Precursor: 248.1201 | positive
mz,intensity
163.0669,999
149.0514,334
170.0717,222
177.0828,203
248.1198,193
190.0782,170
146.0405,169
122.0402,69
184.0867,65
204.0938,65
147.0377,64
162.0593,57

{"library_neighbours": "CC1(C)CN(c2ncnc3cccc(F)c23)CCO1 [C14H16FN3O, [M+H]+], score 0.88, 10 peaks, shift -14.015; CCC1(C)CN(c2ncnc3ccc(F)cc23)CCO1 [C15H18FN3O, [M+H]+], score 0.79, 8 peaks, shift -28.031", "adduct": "[M+H]+", "formula": "C13H14FN3O", "fragments": "204.0938 C11H11FN3+, 190.0782 C10H9FN3+, 184.0867 C11H10N3+, 170.0717 C10H8N3+, 149.0514 C8H6FN2+", "smiles": "CC1CN(c2ncnc3cccc(F)c23)CCO1", "name": "5-fluoro-4-(2-methylmorpholin-4-yl)quinazoline", "instrument": "Bruker timsTOF Pro 2", "collision_energy": "40 eV", "ccs": "150.4"}
